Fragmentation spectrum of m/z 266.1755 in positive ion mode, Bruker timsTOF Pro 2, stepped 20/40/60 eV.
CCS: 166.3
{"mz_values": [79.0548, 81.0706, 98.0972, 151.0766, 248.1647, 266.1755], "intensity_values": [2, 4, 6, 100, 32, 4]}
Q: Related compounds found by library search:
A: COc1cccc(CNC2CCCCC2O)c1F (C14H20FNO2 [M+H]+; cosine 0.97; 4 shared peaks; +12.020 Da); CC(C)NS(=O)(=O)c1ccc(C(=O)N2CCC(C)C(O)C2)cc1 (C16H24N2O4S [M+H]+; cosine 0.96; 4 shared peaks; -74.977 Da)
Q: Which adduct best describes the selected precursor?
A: [M+H]+
Q: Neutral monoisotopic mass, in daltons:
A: 265.1678
Q: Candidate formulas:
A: C8H23N7OS (-1.0 ppm), C15H23NO3 (+1.6 ppm), C12H24FNO4 (-2.7 ppm), C13H20FN5 (-7.7 ppm); 8 CHNOPSFCl formulas within 10 ppm
Q: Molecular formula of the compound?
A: C15H23NO3
Q: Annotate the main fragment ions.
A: 248.1647 C15H22NO2+; 151.0766 C9H11O2+; 98.0972 C6H12N+
Q: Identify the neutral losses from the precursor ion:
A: H2O (water) to 248.1647
Q: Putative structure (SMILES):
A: OC1(CN(C)C(=O)c2cc(C(C)C)oc2C)CCC1
